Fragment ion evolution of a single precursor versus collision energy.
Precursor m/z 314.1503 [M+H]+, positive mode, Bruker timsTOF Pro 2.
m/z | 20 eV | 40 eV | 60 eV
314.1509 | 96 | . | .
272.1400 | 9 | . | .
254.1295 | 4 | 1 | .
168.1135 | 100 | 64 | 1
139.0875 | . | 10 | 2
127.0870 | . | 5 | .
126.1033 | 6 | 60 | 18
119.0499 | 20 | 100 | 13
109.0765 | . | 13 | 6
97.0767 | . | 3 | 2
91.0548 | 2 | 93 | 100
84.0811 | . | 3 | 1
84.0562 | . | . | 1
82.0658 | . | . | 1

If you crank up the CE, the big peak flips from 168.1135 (C8H14N3O+) to 91.0548 (C7H7+).
1. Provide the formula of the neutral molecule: C17H19N3O3
2. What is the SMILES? Cc1nc(C2CCCN(C(=O)C3COc4ccccc43)C2)no1
